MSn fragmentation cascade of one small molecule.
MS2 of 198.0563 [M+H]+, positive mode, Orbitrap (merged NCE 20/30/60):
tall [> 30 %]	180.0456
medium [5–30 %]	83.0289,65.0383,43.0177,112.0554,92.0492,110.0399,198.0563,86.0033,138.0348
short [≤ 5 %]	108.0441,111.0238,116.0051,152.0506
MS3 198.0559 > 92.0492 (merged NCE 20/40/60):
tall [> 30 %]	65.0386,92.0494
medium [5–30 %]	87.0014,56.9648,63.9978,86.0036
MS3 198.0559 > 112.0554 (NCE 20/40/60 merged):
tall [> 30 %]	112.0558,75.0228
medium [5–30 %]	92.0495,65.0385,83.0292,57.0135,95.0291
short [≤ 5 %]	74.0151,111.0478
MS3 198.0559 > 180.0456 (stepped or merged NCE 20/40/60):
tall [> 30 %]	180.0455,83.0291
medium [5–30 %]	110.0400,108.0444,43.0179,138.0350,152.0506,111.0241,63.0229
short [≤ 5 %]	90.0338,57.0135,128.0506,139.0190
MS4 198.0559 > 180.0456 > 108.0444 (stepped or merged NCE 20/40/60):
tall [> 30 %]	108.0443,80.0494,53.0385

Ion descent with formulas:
C9H9FNO3+ -(C3H3FO3)-> C6H6N+
C9H9FNO3+ -(C3H2O3)-> C6H7FN+
C9H9FNO3+ -(H2O)-> C9H7FNO2+ -(C3HFO)-> C6H6NO+
Q: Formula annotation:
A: C9H8FNO3
Q: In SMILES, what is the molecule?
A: CC(=O)Nc1ccc(F)c(C(=O)O)c1
Q: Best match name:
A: 5-acetamido-2-fluorobenzoic acid
